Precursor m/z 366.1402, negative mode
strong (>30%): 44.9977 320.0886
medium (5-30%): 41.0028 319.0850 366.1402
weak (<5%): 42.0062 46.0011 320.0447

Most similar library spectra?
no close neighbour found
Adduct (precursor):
[M+Cl]-
Exact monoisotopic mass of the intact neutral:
331.1707
Molecular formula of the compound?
C15H23F2N3O3
Enter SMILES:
CNC(=O)C12CCOCC1CN(C(=O)NC1CCC(F)(F)C1)C2
Which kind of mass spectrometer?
Orbitrap ID-X
CE:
stepped or merged NCE 15/20/30/60
